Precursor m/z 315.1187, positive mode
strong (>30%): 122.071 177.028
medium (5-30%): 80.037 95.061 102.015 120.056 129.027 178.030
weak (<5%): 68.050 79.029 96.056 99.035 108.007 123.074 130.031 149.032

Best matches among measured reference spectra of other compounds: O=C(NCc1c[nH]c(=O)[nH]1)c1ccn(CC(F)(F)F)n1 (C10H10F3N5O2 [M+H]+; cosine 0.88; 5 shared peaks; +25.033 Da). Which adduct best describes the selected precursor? [M+H]+. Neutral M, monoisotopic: 314.1103. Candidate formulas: C10H18F3N4O2P (-1.7 ppm), C12H13F3N6O (+3.6 ppm), C14H14N6O3 (-4.2 ppm), C11H21ClF2N4S (-9.3 ppm); 53 CHNOPSFCl formulas within 10 ppm. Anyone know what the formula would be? C12H13F3N6O. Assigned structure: Cn1nc(C(F)(F)F)cc1C(=O)NC1CCCn2ncnc21. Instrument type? Bruker timsTOF Pro 2. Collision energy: 60 eV. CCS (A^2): 173.0.
